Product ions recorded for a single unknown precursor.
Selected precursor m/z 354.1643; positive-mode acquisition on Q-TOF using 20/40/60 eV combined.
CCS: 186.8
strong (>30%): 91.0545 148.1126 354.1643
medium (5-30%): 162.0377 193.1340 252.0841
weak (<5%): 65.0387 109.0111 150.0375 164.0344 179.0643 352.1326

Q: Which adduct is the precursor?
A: [M+H]+
Q: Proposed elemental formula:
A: C20H23N3OS
Q: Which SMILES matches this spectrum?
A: CCN(CC(=O)NCCc1nc2ccccc2s1)Cc1ccccc1
Q: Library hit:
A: N-[2-(1,3-benzothiazol-2-yl)ethyl]-2-[benzyl(ethyl)amino]acetamide
